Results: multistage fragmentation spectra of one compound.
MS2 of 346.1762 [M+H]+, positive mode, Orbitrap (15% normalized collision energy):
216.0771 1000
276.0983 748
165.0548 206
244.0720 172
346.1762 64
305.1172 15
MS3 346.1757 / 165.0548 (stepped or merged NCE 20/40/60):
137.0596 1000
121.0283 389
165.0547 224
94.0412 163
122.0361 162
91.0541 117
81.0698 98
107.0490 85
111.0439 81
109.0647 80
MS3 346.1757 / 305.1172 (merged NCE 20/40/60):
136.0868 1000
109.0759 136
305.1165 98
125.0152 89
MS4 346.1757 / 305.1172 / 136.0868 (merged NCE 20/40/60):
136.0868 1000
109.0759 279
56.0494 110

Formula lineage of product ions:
C18H24N3O4+, minus C9H15N3O gives C9H9O3+
C18H24N3O4+, minus H9O2 gives C18H15N3O2+, minus C11H5O2 gives C7H10N3+
{"formula": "C18H23N3O4", "smiles": "CCC(CC)n1nccc1C(=O)NC(C(=O)OC)c1cccc(O)c1"}
